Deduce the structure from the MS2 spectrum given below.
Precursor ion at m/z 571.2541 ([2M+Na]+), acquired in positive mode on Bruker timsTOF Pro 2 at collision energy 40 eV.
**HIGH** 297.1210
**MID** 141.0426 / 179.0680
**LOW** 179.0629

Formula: C15H18N2O3
Smiles: CCC(CC)(CC(=O)Nc1cccc(C#N)c1)C(=O)O
